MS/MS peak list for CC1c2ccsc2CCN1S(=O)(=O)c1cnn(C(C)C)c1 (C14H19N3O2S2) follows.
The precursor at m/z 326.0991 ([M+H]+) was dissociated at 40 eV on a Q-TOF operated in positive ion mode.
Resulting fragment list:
77.0401 -> I=5;
97.0113 -> I=6;
111.0274 -> I=100;
125.0435 -> I=6;
130.9918 -> I=38;
137.0428 -> I=8;
160.0183 -> I=53;
173.0384 -> I=16
